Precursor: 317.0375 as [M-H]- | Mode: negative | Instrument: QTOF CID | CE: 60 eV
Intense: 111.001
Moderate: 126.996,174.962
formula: C12H15ClN2O4S
smiles: O=S(=O)(NC(CO)C(=O)NC1CC1)c1ccc(Cl)cc1
